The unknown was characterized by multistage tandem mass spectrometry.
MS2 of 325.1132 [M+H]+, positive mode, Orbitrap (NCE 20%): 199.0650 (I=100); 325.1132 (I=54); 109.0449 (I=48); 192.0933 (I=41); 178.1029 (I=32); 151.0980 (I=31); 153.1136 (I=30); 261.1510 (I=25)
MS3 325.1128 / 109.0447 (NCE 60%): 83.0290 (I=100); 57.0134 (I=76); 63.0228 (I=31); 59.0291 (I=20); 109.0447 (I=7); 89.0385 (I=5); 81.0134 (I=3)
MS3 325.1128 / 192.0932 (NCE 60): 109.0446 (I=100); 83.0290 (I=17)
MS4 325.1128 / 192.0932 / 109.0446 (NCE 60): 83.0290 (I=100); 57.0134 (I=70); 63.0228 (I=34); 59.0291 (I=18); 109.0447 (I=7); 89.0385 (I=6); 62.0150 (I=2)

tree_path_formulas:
C14H18FN4O2S+, minus C7H12N4O2S gives C7H6F+
- Formula: C14H17FN4O2S
- Assigned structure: Cc1nc(C2CCCN2S(=O)(=O)Cc2cccc(F)c2)n[nH]1
- Assigned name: 3-{1-[(3-FLUOROPHENYL)METHANESULFONYL]PYRROLIDIN-2-YL}-5-METHYL-4H-1,2,4-TRIAZOLE
